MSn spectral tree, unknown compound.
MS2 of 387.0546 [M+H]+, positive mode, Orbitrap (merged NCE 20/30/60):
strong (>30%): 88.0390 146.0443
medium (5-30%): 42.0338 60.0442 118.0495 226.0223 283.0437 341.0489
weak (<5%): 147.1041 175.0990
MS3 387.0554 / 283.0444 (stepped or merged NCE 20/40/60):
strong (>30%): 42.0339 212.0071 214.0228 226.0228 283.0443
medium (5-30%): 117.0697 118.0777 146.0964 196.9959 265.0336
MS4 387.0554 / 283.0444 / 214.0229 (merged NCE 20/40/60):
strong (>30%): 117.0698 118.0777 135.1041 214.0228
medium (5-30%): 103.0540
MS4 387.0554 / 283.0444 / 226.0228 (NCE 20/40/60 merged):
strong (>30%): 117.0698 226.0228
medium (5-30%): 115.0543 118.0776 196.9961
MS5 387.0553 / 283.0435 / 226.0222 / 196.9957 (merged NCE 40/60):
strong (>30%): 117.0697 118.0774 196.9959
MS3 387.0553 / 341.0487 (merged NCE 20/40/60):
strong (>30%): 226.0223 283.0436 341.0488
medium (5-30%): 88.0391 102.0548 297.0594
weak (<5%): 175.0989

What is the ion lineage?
C15H20BrN2O5+, minus C3H4O4 gives C12H16BrN2O+, minus C3H3NO gives C9H13BrN+
C15H20BrN2O5+, minus C3H4O4 gives C12H16BrN2O+, minus C2H3NO gives C10H13BrN+, minus CH3N gives C9H10Br+
C15H20BrN2O5+, minus CH2O2 gives C14H18BrN2O3+
Best-fit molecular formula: C15H19BrN2O5. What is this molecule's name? Mebrofenin. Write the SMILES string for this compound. Cc1cc(C)c(NC(=O)CN(CC(=O)O)CC(=O)O)c(C)c1Br.
